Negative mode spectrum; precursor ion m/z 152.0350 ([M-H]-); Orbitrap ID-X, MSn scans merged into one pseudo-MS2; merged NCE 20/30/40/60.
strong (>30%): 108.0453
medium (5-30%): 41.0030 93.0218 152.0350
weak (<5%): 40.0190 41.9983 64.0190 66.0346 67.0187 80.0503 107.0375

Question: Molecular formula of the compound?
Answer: C7H7NO3
Question: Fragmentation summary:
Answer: 108.0453 C6H6NO-; 93.0218 C5H3NO-; 66.0346 C4H4N-; 41.9983 CNO-
Question: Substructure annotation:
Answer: carboxylic acid; pyridine
Question: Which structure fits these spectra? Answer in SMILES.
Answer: Cc1cc[nH]c(=O)c1C(=O)O
